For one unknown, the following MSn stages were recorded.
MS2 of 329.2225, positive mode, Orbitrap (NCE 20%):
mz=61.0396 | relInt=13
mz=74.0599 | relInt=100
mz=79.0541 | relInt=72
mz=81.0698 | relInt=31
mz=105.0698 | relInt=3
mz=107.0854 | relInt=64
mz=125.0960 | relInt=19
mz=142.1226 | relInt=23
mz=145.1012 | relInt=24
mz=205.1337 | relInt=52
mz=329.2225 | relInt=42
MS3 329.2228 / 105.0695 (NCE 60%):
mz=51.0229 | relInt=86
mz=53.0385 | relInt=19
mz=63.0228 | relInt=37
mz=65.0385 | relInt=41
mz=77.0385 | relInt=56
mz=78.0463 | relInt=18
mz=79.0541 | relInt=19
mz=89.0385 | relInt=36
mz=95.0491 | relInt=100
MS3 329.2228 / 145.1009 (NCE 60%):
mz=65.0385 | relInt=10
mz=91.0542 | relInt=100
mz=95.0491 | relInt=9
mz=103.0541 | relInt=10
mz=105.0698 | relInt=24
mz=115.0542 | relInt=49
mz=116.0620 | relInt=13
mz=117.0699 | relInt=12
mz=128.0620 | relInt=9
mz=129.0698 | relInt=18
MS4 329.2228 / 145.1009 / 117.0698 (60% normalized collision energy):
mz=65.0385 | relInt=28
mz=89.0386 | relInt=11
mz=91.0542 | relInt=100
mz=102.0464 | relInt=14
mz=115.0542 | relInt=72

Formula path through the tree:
C20H29N2O2+, minus C12H20N2O2 gives C8H9+
C20H29N2O2+, minus C9H16N2O2 gives C11H13+, minus C2H4 gives C9H9+
ADDUCT	[M+H]+
FORMULA	C20H28N2O2
SMILES	CC1(C)CC(NC(=O)NC2CCOC(C3CC3)C2)c2ccccc21
